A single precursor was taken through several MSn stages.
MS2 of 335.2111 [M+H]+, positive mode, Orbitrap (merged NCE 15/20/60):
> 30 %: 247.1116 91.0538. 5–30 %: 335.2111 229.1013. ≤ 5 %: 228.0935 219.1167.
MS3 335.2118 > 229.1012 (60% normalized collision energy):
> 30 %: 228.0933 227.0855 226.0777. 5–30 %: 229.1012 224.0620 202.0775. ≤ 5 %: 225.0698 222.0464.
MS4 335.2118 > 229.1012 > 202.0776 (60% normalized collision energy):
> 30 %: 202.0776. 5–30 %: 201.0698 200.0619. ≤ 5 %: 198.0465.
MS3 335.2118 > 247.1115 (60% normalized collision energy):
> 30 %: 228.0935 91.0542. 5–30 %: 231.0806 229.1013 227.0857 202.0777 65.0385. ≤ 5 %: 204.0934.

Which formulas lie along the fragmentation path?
C22H27N2O+ -(C4H14N2O)-> C18H13+ -(C2H3)-> C16H10+
C22H27N2O+ -(C4H12N2)-> C18H15O+
Question: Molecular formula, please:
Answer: C22H26N2O
Question: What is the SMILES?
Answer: CN(C)CCNCc1c(OCc2ccccc2)ccc2ccccc12
